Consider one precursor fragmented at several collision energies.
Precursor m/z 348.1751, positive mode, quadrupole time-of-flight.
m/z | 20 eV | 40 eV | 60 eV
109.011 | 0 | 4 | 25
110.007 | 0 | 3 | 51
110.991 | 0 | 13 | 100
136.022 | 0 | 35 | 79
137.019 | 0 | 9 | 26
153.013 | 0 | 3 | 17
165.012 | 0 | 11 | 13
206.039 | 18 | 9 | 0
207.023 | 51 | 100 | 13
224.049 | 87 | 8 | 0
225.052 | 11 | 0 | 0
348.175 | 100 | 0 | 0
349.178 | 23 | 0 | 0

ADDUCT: [M+H]+
FORMULA: C18H25N3O2S
SMILES: CCC(NC(=O)CCc1nnc(-c2ccsc2)o1)C1CCCCC1
